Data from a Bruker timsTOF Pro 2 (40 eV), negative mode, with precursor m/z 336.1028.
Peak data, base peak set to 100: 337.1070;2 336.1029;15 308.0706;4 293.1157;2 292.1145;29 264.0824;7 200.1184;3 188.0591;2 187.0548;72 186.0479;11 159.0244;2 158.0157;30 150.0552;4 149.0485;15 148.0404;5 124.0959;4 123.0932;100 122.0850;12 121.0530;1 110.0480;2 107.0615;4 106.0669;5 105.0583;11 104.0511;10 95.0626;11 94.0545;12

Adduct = [M-H]-
Formula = C15H19N3O4S
Smiles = CCn1nc(C)c(S(=O)(=O)Nc2ccc(C(=O)O)cc2C)c1C
Name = 4-(1-ethyl-3,5-dimethyl-1H-pyrazole-4-sulfonamido)-3-methylbenzoic acid
